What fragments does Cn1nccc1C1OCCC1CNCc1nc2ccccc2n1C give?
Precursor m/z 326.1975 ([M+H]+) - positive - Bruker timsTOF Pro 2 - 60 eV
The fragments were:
intense, above 30% of base peak: 145.0767 [C9H9N2+]
moderate, 5-30%: 77.0385 [C6H5+],92.0497 [C6H6N+],103.0421 [C7H5N+],117.0572 [C8H7N+],118.0654 [C8H8N+],128.0493 [C9H6N+],133.0765 [C8H9N2+]
CCS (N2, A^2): 173.9
